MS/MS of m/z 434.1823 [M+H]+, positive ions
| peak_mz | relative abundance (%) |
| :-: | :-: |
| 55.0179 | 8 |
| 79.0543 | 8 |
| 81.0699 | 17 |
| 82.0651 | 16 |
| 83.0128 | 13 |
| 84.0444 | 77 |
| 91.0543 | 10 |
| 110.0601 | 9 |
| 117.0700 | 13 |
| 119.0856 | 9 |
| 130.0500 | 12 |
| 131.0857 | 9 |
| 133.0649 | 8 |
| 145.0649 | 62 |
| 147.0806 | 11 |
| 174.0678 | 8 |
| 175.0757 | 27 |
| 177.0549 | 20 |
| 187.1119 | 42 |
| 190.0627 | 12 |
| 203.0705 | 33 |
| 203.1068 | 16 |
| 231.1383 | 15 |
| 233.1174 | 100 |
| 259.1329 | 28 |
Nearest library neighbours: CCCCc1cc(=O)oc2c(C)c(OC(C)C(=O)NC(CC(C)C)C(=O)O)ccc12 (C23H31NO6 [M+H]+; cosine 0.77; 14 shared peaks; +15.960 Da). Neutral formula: C22H27NO8. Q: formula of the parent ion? C22H28NO8+. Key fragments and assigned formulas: 233.1174 C14H17O3+; 145.0649 C10H9O+; 84.0444 C4H6NO+. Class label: Carboxylic acids and derivatives. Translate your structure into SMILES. CCCCc1cc(=O)oc2c(C)c(OC(C)C(=O)NC(CCC(=O)O)C(=O)O)ccc12. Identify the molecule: EiM07-16994. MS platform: Orbitrap ID-X. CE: NCE 60%.
